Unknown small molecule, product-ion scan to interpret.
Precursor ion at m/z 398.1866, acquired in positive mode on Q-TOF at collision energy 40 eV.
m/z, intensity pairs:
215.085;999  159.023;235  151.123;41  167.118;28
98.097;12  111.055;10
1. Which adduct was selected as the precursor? [M+H]+
2. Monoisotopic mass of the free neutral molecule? 397.1784
3. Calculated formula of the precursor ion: C17H28N5O4S+
4. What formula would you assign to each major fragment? 151.123 C9H15N2+
5. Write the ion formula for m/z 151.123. C9H15N2+
6. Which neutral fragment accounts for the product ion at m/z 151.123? C8H13N3O4S
7. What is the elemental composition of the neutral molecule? C17H27N5O4S
8. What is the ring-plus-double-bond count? 7
9. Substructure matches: alcohol, sulfonamide, pyrrolidine, pyrazole
10. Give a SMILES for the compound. CCc1noc(C2CC(O)CN2S(=O)(=O)c2c(C)nn(CC(C)C)c2C)n1
